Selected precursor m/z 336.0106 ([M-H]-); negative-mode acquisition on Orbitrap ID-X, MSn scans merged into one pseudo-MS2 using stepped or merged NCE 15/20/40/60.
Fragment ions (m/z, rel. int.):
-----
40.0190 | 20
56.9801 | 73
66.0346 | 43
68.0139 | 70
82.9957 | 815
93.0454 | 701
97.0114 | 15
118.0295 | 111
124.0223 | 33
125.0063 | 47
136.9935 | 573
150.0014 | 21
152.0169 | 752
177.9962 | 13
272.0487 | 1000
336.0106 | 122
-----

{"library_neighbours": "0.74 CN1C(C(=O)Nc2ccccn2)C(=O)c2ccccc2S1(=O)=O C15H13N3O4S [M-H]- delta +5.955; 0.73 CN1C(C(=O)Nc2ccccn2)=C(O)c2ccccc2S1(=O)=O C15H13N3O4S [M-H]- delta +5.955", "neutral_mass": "337.0191", "formula": "C13H11N3O4S2", "fragments": "272.0487 C13H10N3O2S-; 152.0169 C7H6NOS-; 136.9935 C6H3NOS-; 125.0063 C6H5OS-; 124.0223 C6H6NS-; 93.0454 C5H5N2-; 82.9957 C4H3S-; 68.0139 C3H2NO-", "neutral_losses": "O2S (sulfur dioxide) to 272.0487", "class": "Amino acids, peptides, and analogues", "groups": "amide, sulfonamide, pyridine, thiophene", "smiles": "CN1C(C(=O)Nc2ccccn2)=C(O)c2sccc2S1(=O)=O", "name": "tenoxicam"}
